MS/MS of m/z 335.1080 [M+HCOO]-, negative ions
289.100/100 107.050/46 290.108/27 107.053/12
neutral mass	290.1089
candidate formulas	C15H18N2O2S (+3.1 ppm), C12H17ClF2N4 (-4.1 ppm), C14H20ClFO3 (+4.5 ppm), C11H18N2O7 (-5.5 ppm), C7H17ClF2N6O2 (+9.8 ppm); 38 CHNOPSFCl formulas within 10 ppm
formula	C15H18N2O2S
smiles	Cc1cnc(C(C)(C)NC(=O)Cc2cccc(O)c2)s1
instrument	Bruker timsTOF Pro 2
collision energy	20/40/60 eV combined
ccs	173.6
